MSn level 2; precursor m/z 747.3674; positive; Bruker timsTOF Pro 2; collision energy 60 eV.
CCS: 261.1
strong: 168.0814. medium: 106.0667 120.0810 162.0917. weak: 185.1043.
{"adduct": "[2M+H]+", "neutral_mass": "373.1790", "formula": "C23H23N3O2", "precursor_ion": "C46H47N6O4+", "fragments": "168.0814 C12H10N+, 162.0917 C10H12NO+, 120.0810 C8H10N+, 106.0667 C7H8N+", "diagnostic_ions": "120.0810 = phenylalanine immonium", "smiles": "CC(=O)NC(Cc1ccccc1)C(=O)NC(c1ccccc1)c1cccnc1"}
